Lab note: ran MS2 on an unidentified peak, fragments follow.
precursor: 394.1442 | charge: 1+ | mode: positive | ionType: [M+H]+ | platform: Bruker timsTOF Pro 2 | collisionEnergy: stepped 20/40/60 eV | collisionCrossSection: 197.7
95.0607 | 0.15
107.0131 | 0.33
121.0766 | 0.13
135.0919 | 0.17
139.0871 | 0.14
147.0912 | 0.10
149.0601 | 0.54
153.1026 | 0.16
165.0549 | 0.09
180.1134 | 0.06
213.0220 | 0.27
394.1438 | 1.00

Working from [M+H]+: M = 394.1442 - 1.0073 = 393.1369 Da.
129 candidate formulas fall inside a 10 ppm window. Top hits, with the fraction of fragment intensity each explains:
C19H19N7OS -0.7 ppm, 100%
C13H18F3N7O4 -0.8 ppm, 100%
C18H23N3O5S +2.8 ppm, 100%
Candidates C18H23N3O5S and C19H19N7OS explain the spectrum equally; C18H23N3O5S is correct (+2.8 ppm, RDBE 9).
Peak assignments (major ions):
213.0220 C9H9O4S+, loss of C9H15N3O
153.1026 C8H13N2O+, loss of C10H11NO4S
149.0601 C9H9O2+, loss of C9H15N3O3S
147.0912 C9H11N2+, loss of C9H13NO5S
139.0871 C7H11N2O+, loss of C11H13NO4S
135.0919 C8H11N2+, loss of C10H13NO5S
121.0766 C7H9N2+, loss of C11H15NO5S
107.0131 C6H3O2+, loss of C12H21N3O3S
95.0607 C5H7N2+, loss of C13H17NO5S
Matched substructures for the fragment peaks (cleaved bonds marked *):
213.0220 *S(=O)(=O)c1ccc2c(c1)OCCCO2
149.0601 *c1ccc2c(c1)OCCCO2
139.0871 *C(CO)C(*)c1cnn(C)c1
95.0607 *C(*)c1cnn(C)c1
So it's Cn1cc(C2CN(S(=O)(=O)c3ccc4c(c3)OCCCO4)CC2CO)cn1, which fits C18H23N3O5S.
